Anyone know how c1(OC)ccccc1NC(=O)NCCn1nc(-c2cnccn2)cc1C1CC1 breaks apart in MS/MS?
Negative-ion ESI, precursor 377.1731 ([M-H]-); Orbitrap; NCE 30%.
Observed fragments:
185.0834,999
122.0611,553
107.0376,532
41.9982,48
44.9979,25
